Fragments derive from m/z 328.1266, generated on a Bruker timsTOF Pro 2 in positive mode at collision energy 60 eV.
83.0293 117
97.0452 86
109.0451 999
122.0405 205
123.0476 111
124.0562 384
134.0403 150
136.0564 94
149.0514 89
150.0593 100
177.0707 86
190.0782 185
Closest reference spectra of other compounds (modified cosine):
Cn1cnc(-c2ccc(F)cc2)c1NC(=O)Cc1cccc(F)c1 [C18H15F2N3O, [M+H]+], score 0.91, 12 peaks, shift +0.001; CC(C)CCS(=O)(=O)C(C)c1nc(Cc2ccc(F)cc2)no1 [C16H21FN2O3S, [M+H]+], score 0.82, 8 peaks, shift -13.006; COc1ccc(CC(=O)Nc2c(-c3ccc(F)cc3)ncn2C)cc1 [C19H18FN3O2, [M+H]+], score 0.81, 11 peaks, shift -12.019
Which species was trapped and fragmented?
[M+H]+
Which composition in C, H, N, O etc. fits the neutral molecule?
C18H15F2N3O
Connectivity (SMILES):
n1(C)cnc(-c2ccc(F)cc2)c1NC(=O)Cc1ccc(F)cc1
